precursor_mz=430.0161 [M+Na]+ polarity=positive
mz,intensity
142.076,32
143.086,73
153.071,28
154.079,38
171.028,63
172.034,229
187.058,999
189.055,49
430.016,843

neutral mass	407.0262
formula	C18H15Cl2N3O2S
groups	amide, benzene ring, thiophene, aryl chloride
smiles	Cc1ccc(C(NC(=O)Cn2ncc(Cl)c(Cl)c2=O)c2cccs2)cc1
instrument	Bruker timsTOF Pro 2
collision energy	stepped 20/40/60 eV
ccs	191.6
